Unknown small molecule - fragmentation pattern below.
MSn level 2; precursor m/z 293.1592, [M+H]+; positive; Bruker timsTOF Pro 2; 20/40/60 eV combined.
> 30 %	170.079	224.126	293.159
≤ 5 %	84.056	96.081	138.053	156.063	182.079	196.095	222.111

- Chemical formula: C12H19F3N4O
- Assigned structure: CC(O)(CN1CCCC(Cn2cncn2)C1)C(F)(F)F
